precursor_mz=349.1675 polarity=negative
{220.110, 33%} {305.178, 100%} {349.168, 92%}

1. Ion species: [M-H]-
2. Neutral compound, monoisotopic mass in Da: 350.1743
3. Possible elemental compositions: C20H22N4O2 (+1.4 ppm), C15H23ClN8 (+3.9 ppm), C11H25F3N4O5 (-8.4 ppm), C14H26F4O5 (+9.0 ppm); 47 CHNOPSFCl formulas within 10 ppm
4. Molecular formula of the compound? C20H22N4O2
5. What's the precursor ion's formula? C20H21N4O2-
6. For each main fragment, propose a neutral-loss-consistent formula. 305.178 C19H21N4-; 220.110 C11H14N3O2-
7. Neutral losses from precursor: CO2 (carbon dioxide) to 305.178
8. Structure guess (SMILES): O=C(O)c1cccnc1CN1CCN(Cc2cc3ccccc3[nH]2)CC1
9. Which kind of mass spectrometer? Bruker timsTOF Pro 2
10. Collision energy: 20 eV
11. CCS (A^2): 182.1
